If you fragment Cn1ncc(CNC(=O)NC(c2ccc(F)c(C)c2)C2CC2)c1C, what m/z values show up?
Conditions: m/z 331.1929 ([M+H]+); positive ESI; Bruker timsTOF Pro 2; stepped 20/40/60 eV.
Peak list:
109.0769 100
331.1936 60 C18H24FN4O+
163.0927 60 C11H12F+
97.0769 53 C5H9N2+
123.0613 32 C8H8F+
152.0827 29 C7H10N3O+
148.0688 15 C10H9F+
135.0612 11 C9H8F+
147.0613 7 C10H8F+
128.0626 6
109.0455 6 C7H6F+
133.0456 5 C9H6F+
Collision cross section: 183.0
